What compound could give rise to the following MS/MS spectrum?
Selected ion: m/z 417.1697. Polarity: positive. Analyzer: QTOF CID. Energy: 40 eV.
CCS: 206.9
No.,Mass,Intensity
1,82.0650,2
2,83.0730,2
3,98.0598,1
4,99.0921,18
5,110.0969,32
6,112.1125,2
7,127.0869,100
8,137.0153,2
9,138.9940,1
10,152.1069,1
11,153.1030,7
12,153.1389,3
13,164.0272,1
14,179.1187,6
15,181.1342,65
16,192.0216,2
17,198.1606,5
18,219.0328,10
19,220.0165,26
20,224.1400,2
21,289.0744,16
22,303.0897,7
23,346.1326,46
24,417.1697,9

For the [M+H]+ case the neutral comes to 417.1697 - 1.0073 = 416.1624 Da.
Of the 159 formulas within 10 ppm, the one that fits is C21H25ClN4O3 (+2.2 ppm, RDBE 11).
Key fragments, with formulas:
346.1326 C18H21ClN3O2+, loss of C3H5NO
303.0897 C16H16ClN2O2+, loss of C5H10N2O
289.0744 C15H14ClN2O2+, loss of C6H12N2O
220.0165 C11H7ClNO2+, loss of C10H19N3O
219.0328 C11H8ClN2O+, loss of C10H18N2O2
181.1342 C10H17N2O+, loss of C11H9ClN2O2
127.0869 C6H11N2O+, loss of C15H15ClN2O2
110.0969 C7H12N+, loss of C14H14ClN3O3
99.0921 C5H11N2+, loss of C16H15ClN2O3
These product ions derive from CN1CCC(N2CCC(NC(=O)Cc3coc(-c4ccc(Cl)cc4)n3)CC2)C1=O, molecular formula C21H25ClN4O3.
